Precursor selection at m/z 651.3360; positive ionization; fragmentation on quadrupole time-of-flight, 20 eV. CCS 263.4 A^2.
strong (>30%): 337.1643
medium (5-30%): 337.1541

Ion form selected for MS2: [2M+Na]+
Give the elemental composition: C17H22N4O2
What's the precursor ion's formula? C34H44N8NaO4+
Peak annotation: 337.1643 C17H22N4NaO2+
